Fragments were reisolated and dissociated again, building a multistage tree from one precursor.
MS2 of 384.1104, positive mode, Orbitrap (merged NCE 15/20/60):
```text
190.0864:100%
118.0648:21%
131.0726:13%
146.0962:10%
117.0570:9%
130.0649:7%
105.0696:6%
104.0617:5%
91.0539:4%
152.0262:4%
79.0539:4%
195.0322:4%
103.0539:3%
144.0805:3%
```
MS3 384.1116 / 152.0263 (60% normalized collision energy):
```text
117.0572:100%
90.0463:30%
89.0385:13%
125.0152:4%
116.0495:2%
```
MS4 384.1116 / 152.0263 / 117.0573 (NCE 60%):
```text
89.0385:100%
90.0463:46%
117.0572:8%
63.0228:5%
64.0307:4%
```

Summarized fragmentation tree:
C20H19ClN3O3+, minus C12H12N2O3 gives C8H7ClN+, minus Cl gives C8H7N+
{"adduct": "[M+H]+", "formula": "C20H18ClN3O3", "smiles": "CC(NC(=O)c1cc2cc(Cl)ccc2[nH]1)c1cccc(N2CCOC2=O)c1", "name": "5-chloro-N-{1-[3-(2-oxo-1,3-oxazolidin-3-yl)phenyl]ethyl}-1H-indole-2-carboxamide"}
